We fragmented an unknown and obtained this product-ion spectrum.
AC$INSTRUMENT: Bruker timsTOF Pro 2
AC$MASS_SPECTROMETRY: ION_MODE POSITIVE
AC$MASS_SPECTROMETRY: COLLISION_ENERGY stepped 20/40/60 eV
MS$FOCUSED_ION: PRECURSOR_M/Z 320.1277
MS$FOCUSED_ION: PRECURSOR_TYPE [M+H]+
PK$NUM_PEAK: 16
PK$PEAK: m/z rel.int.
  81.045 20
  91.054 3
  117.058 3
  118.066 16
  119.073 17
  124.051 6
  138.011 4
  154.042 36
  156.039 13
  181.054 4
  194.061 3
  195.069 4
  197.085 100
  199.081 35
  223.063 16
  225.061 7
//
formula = C15H18ClN5O
groups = aniline nitrogen; urea; benzene ring; piperazine; pyrazole; aryl chloride
smiles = O=C(NCc1cc[nH]n1)N1CCN(c2ccccc2Cl)CC1
